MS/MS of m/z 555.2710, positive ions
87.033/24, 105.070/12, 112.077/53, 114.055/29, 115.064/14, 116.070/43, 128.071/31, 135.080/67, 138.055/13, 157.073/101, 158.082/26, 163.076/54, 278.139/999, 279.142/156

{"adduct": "[2M+H]+", "formula": "C15H19NO4", "precursor_ion": "C30H39N2O8+", "smiles": "Cc1cccc(C)c1OCC(=O)N1CCC(C(=O)O)C1", "name": "1-[2-(2,6-dimethylphenoxy)acetyl]pyrrolidine-3-carboxylic acid", "instrument": "Bruker timsTOF Pro 2", "collision_energy": "stepped 20/40/60 eV", "ccs": "231.2"}
